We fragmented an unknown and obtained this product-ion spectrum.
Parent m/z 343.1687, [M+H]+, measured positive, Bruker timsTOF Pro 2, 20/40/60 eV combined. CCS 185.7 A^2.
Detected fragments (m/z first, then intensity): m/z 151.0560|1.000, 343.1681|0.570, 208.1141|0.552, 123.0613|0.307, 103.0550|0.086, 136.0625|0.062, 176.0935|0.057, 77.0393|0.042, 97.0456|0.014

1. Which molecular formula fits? C17H19FN6O
2. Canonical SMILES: Cc1cc(C(=O)NCCCn2cnc3c(N)ncnc32)cc(C)c1F
